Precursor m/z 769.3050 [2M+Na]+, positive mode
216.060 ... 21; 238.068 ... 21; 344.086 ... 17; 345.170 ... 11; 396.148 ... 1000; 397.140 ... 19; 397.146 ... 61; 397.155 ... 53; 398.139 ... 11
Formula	C18H23N5O2S
Name	4-(2-ethyl-1,3-thiazole-5-carbonyl)-2-[2-(pyrrolidin-1-yl)pyrimidin-4-yl]morpholine
Smiles	CCc1ncc(C(=O)N2CCOC(c3ccnc(N4CCCC4)n3)C2)s1
Instrument	Bruker timsTOF Pro 2
Collision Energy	20/40/60 eV combined
